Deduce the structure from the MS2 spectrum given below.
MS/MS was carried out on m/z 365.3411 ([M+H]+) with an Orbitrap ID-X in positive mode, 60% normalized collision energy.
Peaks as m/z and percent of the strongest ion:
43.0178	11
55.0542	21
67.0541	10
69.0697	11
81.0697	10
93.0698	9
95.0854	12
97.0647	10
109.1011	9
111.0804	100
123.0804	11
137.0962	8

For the [M+H]+ case the neutral comes to 365.3411 - 1.0073 = 364.3338 Da.
We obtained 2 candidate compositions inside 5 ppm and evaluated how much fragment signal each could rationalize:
C24H44O2 -0.8 ppm, 100%
C17H41FN6O +3.4 ppm, 0%
Fragment-based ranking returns C24H44O2; error = -0.8 ppm, RDBE = 3.
Explaining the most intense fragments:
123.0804 C8H11O+, loss of C16H34O
111.0804 C7H11O+, loss of C17H34O
95.0854 C7H11+, loss of C17H34O2
69.0697 C5H9+, loss of C19H36O2; prenyl cation
55.0542 C4H7+, loss of C20H38O2
State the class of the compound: Lipids and lipid-like molecules > Fatty Acyls > Fatty alcohols
Answer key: tCFA15 (C24H44O2); SMILES O=C1CCC(C)(C)C(CCCCCCCCCCCCCCCO)=C1C
